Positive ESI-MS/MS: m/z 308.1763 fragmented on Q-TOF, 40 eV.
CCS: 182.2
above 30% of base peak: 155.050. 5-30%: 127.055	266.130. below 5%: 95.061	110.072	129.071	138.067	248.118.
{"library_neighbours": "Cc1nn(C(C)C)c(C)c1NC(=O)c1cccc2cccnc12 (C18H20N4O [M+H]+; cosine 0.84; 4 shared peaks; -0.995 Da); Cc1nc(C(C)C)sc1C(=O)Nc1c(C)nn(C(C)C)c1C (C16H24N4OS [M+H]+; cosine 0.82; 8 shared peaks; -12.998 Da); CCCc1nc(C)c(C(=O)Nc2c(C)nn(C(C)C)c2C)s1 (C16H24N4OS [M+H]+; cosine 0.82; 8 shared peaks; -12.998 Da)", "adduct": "[M+H]+", "formula": "C19H21N3O", "fragments": "266.130 C16H16N3O+; 155.050 C11H7O+; 127.055 C10H7+", "neutral_losses": "C3H6 (propene) to 266.130", "rdbe": "11", "smiles": "Cc1nn(C(C)C)c(C)c1NC(=O)c1cccc2ccccc12"}
